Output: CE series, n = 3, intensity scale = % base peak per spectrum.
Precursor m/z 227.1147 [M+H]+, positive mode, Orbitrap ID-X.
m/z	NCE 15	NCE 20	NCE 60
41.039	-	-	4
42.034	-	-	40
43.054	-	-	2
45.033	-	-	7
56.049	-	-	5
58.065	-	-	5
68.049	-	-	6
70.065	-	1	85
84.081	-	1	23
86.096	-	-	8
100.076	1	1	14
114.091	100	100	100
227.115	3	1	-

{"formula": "C9H14N4O3", "class": "Imidazoles", "smiles": "O=[N+]([O-])c1cncn1CCN1CCOCC1", "name": "Nimorazole"}
